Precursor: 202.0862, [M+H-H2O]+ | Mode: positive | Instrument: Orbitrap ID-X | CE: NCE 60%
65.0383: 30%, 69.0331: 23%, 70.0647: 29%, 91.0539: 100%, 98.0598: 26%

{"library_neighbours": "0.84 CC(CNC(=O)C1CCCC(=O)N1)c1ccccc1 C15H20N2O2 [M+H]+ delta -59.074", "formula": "C12H13NO3", "fragments": "98.0598 C5H8NO+; 91.0539 C7H7+; 70.0647 C4H8N+; 69.0331 C4H5O+", "rdbe": "7", "smiles": "O=C(O)c1cccc(CN2CCCC2=O)c1"}
